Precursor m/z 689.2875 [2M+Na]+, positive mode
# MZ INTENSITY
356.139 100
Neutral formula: C17H20FN3O3
Instrument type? Bruker timsTOF Pro 2
CE: 20/40/60 eV combined
CCS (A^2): 250.4
